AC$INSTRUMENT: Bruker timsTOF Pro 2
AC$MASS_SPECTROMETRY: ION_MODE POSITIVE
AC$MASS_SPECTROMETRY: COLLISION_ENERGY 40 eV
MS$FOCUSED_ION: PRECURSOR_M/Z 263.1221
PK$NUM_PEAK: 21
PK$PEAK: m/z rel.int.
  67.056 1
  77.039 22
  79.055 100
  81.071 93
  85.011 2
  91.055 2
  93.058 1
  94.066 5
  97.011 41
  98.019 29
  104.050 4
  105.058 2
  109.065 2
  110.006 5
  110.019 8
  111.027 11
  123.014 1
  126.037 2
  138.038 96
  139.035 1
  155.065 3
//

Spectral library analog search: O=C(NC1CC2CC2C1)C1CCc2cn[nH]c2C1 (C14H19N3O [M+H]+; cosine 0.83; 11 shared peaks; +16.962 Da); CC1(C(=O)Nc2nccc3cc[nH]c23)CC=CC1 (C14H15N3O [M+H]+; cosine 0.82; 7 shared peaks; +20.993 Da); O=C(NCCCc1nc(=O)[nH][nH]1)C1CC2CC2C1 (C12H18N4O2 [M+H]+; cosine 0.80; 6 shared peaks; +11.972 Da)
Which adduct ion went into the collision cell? [M+H]+
Candidate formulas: C12H23O2PS (-3.1 ppm), C14H18N2OS (+3.2 ppm), C16H16F2O (-8.0 ppm), C8H18ClF3N4 (-9.1 ppm), C11H22N2OS2 (-9.7 ppm); 20 CHNOPSFCl formulas within 10 ppm
Which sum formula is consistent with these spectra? C14H18N2OS
Major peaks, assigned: 138.038 C7H8NS+; 110.019 C6H6S+; 81.071 C6H9+; 79.055 C6H7+; 77.039 C6H5+
What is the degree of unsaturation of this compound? 7
Suggested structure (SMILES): O=C(NCc1nc(C2CC2)cs1)C1CC1C1CC1
Proposed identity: N-[(4-cyclopropyl-1,3-thiazol-2-yl)methyl]-[1,1'-bi(cyclopropane)]-2-carboxamide
